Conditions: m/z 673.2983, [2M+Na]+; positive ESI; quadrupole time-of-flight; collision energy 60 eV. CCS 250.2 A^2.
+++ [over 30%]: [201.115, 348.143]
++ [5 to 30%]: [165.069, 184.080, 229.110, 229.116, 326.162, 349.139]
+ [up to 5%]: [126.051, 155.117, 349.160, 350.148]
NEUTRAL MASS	325.1539
FORMULA	C17H19N5O2
FRAGMENTS	348.143 C17H19N5NaO2+, 229.110 C12H13N4O+, 201.115 C11H13N4+
SMILES	n1nc(N2CCCC2C(=O)NCc2ccco2)c(C#N)c(C)c1C
